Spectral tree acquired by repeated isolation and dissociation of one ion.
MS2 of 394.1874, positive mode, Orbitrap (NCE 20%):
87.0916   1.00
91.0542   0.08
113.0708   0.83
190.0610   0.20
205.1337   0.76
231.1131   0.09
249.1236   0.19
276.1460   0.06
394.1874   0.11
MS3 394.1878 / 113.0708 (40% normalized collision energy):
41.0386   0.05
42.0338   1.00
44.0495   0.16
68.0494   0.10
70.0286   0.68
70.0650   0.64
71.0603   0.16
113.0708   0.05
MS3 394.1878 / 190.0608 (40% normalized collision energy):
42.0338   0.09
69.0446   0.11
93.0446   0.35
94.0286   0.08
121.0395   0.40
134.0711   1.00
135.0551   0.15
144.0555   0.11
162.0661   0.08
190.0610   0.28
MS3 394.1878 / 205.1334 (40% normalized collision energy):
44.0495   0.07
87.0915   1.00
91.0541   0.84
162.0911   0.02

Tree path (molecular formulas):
C21H24N5O3+, minus C16H15N3O2 gives C5H9N2O+
C21H24N5O3+, minus C12H16N2O gives C9H8N3O2+
C21H24N5O3+, minus C9H7N3O2 gives C12H17N2O+
adduct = [M+H]+
formula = C21H23N5O3
smiles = Cn1cc(NC(=O)N2CCN(C(=O)Cc3ccccc3)CC2)c(-c2ccco2)n1
